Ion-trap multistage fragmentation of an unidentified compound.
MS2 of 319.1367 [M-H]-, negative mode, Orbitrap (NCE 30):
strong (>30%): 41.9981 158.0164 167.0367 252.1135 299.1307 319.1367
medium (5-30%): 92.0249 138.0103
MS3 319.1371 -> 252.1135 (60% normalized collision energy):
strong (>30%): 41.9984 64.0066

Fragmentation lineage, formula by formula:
C16H17F2N4O- -(CH3F2N)-> C15H14N3O-
FORMULA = C16H18F2N4O
SMILES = Cc1ccccc1CC1CN(C(=O)Nc2cnn(C(F)F)c2)C1
